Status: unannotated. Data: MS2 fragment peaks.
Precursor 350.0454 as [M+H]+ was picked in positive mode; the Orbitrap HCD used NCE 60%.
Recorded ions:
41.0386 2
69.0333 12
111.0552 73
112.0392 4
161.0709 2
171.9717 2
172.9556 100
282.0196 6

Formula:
C16H13Cl2N3O2
Structure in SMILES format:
c1cc(NC(=O)c2c(Cl)cccc2Cl)cc(NC(=O)C2CC2)n1
